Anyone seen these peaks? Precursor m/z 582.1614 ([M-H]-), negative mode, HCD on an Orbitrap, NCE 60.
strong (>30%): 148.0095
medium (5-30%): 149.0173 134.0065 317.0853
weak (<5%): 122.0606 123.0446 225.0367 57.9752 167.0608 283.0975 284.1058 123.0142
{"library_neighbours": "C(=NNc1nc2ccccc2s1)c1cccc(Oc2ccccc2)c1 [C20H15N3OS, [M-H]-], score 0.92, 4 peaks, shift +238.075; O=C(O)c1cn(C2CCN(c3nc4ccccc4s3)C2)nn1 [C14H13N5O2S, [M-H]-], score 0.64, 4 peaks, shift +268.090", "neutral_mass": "583.1712", "formula": "C31H29N5O3S2", "class": "Benzenoids > Tetralins", "smiles": "c12ccccc1nc(NN=C1CCCc3ccc(-c4nc(C(=O)O)c(CCCOc5ccc(CN)cc5)s4)cc31)s2"}
